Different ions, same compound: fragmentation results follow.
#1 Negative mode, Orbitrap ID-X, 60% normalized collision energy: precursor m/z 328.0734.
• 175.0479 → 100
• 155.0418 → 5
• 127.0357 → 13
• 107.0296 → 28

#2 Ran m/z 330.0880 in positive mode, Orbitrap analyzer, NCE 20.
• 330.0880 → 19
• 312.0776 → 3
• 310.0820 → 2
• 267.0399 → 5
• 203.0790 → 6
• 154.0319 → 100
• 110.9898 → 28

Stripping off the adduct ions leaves 329.0807 from 328.0734 as [M-H]-; 329.0807 from 330.0880 as [M+H]+.
Best-fit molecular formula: C14H14F3N3OS. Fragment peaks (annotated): from the [M+H]+ precursor, 312.0776 C14H13F3N3S+, 267.0399 C12H9F2N2OS+, 203.0790 C9H10F3N2+, 154.0319 C7H8NOS+, 110.9898 C5H3OS+. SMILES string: O=C(NCCn1nc(C(F)(F)F)cc1C1CC1)c1ccsc1.
